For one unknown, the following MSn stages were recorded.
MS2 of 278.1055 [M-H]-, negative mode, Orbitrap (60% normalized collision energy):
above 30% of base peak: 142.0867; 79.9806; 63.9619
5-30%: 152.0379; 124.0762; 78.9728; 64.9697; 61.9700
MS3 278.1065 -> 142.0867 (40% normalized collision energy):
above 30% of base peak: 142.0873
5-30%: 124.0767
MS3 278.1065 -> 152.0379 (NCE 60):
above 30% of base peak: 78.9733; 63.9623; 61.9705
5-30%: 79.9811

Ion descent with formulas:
C11H20NO5S- -(C4H8O3S)-> C7H12NO2-
C11H20NO5S- -(C7H10O2)-> C4H10NO3S-
Q: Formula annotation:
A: C11H21NO5S
Q: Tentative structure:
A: C1(NS(=O)(=O)C(C)COC)CCC(C(=O)O)CC1
